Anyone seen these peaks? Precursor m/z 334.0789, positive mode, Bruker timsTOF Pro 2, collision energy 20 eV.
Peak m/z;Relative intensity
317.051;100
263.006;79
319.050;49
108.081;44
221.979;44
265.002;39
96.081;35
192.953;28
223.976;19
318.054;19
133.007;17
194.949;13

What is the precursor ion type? [M+NH4]+. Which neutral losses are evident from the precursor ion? H3N (ammonia from the adduct) to 317.051. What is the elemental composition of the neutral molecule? C13H14ClFN2O2S. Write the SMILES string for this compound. N#CCCN(CC1CC1)S(=O)(=O)c1ccc(F)cc1Cl.
